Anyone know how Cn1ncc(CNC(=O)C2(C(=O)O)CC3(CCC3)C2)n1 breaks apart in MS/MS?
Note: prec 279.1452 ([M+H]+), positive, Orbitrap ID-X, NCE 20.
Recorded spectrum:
mz           INTENSITY    Annotation
======================================
96.0552      1.00         C4H6N3+
233.1396     0.76         C12H17N4O+
261.1344     0.41         C13H17N4O2+
93.0695      0.30         C7H9+
121.0644     0.18         C8H9O+
114.0658     0.06
113.0818     0.06         C4H9N4+
205.1445     0.04         C11H17N4+
216.1129     0.04         C12H14N3O+
279.1452     0.03         C13H19N4O3+
188.1180     0.03
91.0539      0.03         C7H7+
205.1082     0.02         C10H13N4O+
